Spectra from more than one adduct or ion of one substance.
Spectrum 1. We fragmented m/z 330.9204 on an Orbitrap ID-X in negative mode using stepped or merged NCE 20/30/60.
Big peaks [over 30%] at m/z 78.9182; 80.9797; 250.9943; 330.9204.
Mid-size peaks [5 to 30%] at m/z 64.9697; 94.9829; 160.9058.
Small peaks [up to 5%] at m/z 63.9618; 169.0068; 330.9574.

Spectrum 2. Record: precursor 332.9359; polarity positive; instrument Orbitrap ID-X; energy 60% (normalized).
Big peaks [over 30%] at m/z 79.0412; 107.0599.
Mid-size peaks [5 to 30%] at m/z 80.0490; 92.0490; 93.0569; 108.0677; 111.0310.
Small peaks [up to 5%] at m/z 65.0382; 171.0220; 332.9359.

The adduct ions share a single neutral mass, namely 331.9277 from 330.9204 as [M-H]-, 331.9286 from 332.9359 as [M+H]+.
- Top-ranked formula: C10H9BrN2O2S2
- Product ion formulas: from the [M+H]+ precursor, 108.0677 C6H8N2+; 107.0599 C6H7N2+; 92.0490 C6H6N+; 80.0490 C5H6N+; 79.0412 C5H5N+
- Annotated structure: O=S(=O)(NCc1cccnc1)c1ccc(Br)s1
